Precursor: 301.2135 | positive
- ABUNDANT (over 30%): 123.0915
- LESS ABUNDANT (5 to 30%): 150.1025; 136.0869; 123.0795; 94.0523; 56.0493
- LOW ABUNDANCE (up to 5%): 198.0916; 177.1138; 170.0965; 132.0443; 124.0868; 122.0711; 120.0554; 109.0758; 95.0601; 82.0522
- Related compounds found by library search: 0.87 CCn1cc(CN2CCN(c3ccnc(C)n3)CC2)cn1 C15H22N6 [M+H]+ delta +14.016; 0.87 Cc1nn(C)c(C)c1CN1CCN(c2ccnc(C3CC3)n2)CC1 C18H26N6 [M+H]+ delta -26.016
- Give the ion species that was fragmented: [M+H]+
- Computed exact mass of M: 300.2062
- Which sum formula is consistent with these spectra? C16H24N6
- Functional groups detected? tertiary amine, piperazine, pyrazole, pyrimidine
- SMILES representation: Cc1nccc(N2CCN(Cc3c(C)nn(C)c3C)CC2)n1
- MS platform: Orbitrap ID-X
- Collision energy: NCE 60%
